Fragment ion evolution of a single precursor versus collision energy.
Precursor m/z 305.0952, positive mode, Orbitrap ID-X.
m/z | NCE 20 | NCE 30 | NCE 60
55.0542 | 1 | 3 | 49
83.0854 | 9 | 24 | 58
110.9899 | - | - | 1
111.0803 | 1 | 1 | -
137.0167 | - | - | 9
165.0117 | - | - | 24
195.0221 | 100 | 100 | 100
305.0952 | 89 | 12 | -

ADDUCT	[M+H]+
FRAGMENTS	195.0221 C8H7N2O2S+, 165.0117 C7H5N2OS+, 83.0854 C6H11+, 55.0542 C4H7+
FORMULA	C15H16N2O3S
SMILES	O=C(Nc1nc2cc3c(cc2s1)OCO3)C1CCCCC1
